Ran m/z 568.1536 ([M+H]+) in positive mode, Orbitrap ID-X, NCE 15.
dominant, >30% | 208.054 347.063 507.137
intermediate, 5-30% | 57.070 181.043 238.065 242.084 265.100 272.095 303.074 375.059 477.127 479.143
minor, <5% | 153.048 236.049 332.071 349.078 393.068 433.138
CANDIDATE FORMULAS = C21H35Cl2F3N3O3PS (-0.5 ppm), C23H29N5O8S2 (+1.0 ppm), C22H34ClN3O8S2 (-2.2 ppm), C20H26F4N7O4PS (+4.0 ppm); 326 CHNOPSFCl formulas within 5 ppm
FORMULA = C23H29N5O8S2
FRAGMENTS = 507.137 C22H27N4O6S2+; 479.143 C21H27N4O5S2+; 477.127 C21H25N4O5S2+; 347.063 C15H15N4O2S2+; 208.054 C9H10N3OS+
DIAGNOSTIC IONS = 57.070 = butyl cation
RDBE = 12
CLASS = Beta lactams
NAME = Cefcapene pivoxil
SMILES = CCC=C(C(=O)NC1C(=O)N2C(C(=O)OCOC(=O)C(C)(C)C)=C(COC(N)=O)CSC12)c1csc(N)n1
